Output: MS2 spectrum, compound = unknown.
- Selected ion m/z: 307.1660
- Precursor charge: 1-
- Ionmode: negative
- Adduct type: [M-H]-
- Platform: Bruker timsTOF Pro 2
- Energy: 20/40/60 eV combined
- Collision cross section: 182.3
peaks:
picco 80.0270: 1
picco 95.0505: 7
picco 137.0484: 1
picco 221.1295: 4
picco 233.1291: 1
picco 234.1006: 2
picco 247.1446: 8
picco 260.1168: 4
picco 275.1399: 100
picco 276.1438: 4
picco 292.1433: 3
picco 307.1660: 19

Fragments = 275.1399 C15H19N2O3-; 260.1168 C14H16N2O3-; 247.1446 C14H19N2O2-; 221.1295 C12H17N2O2-; 95.0505 C6H7O-
Formula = C16H24N2O4
Smiles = c1coc(CC)c1C(=O)NC1CCN(C(=O)CCOC)CC1
Name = 2-ethyl-N-[1-(3-methoxypropanoyl)piperidin-4-yl]furan-3-carboxamide
